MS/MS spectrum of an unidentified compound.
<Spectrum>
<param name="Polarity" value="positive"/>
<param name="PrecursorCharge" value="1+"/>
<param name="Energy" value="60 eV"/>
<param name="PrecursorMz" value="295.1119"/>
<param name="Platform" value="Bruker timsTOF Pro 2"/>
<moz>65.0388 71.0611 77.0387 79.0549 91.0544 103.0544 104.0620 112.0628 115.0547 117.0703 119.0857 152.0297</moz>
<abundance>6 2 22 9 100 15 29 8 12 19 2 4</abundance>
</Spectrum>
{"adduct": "[M+H]+", "formula": "C14H18N2O3S", "smiles": "CCc1noc(CS(=O)(=O)c2ccc(C(C)C)cc2)n1"}
